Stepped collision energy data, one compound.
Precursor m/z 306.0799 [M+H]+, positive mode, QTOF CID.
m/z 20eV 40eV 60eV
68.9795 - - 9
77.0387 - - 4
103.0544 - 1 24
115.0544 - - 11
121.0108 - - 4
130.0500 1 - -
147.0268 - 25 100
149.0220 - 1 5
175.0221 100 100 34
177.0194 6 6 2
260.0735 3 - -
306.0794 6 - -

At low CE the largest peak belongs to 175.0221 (C10H7OS+); by high CE, 147.0268 (C9H7S+) is largest.
1. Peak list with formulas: 175.0221 C10H7OS+; 147.0268 C9H7S+
2. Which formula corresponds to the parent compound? C15H15NO4S
3. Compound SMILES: Cc1c(C(=O)N2CCOC(C(=O)O)C2)sc2ccccc12
